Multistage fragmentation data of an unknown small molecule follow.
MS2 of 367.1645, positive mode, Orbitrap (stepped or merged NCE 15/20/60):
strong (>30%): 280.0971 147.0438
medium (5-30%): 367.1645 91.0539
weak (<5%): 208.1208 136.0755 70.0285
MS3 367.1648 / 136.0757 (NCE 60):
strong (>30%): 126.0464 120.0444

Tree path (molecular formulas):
C21H23N2O4+, minus C13H13NO3 gives C8H10NO+
PRECURSOR_TYPE:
[M+H]+
Which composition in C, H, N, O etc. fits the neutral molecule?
C21H22N2O4
Identify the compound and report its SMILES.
Cc1c(NC(=O)c2ccc3c(c2)CCO3)cccc1C(=O)N1CCOCC1
